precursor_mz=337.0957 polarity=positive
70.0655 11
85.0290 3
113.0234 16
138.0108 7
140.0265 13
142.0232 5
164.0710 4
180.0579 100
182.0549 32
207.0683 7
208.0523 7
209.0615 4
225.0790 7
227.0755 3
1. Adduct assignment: [M+H]+
2. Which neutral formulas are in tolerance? C15H9FN8O (+0.3 ppm), C16H17ClN2O4 (+2.2 ppm), C14H16N4O4S (-2.4 ppm), C9H11F3N8O3 (-6.5 ppm), C19H13FN2O3 (-7.7 ppm); 97 CHNOPSFCl formulas within 10 ppm
3. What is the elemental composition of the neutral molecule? C16H17ClN2O4
4. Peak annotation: 225.0790 C11H14ClN2O+, 208.0523 C11H11ClNO+, 207.0683 C11H12ClN2+, 180.0579 C10H11ClN+, 140.0265 C7H7ClN+, 138.0108 C7H5ClN+, 113.0234 C5H5O3+, 70.0655 C4H8N+
5. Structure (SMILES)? O=C(O)C1CC1C(=O)NC1CCCN(c2ccccc2Cl)C1=O
6. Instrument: Bruker timsTOF Pro 2
7. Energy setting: 40 eV
8. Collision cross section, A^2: 179.0
